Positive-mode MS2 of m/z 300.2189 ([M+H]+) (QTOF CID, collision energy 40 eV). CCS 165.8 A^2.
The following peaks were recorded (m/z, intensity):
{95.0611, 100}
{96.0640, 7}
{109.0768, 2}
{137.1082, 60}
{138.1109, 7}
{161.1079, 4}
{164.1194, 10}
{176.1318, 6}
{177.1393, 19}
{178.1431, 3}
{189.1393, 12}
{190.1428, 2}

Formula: C17H25N5
Smiles: c12c(nc(C3CCCN3Cc3ccnn3C)n1C)CCCC2
